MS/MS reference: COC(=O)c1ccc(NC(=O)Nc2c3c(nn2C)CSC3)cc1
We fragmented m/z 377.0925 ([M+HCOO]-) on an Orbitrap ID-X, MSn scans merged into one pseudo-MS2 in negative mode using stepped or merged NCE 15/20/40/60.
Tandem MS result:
55.030 30
90.035 31
91.043 628
135.033 567
150.056 999
154.044 105
331.087 388
